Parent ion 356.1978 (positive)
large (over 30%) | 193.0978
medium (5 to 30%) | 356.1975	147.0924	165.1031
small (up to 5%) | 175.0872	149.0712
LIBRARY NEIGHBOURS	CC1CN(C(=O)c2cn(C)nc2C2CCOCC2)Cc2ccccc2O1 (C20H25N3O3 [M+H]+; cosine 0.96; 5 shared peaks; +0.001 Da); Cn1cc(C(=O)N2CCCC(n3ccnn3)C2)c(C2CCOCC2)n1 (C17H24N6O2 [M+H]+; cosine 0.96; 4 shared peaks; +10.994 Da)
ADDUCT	[M+H]+
NEUTRAL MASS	355.1896
FORMULA	C20H25N3O3
SMILES	CC1COc2ccccc2CN1C(=O)c1cn(C)nc1C1CCOCC1
INSTRUMENT	Bruker timsTOF Pro 2
COLLISION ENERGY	20 eV
CCS	178.7
